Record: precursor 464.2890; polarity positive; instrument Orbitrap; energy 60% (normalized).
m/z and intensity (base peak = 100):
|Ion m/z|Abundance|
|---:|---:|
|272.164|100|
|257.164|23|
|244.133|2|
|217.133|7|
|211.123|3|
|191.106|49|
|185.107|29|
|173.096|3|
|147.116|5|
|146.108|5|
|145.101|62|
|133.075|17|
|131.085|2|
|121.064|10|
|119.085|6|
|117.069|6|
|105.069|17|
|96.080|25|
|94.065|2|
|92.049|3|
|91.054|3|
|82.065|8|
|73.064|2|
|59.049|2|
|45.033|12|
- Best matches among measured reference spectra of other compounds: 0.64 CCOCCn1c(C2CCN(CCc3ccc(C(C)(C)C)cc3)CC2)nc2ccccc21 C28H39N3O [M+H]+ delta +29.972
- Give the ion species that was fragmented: [M+H]+
- Based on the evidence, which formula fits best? C28H37N3O3
- Product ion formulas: 272.164 C17H22NO2+, 257.164 C16H21N2O+, 191.106 C12H15O2+, 185.107 C12H13N2+, 145.101 C11H13+, 133.075 C8H9N2+, 105.069 C8H9+, 96.080 C6H10N+
- What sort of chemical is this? Organoheterocyclic compounds / Benzimidazoles
- Putative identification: Bilastine
- Write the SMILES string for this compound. CCOCCn1c(C2CCN(CCc3ccc(C(C)(C)C(=O)O)cc3)CC2)nc2ccccc21
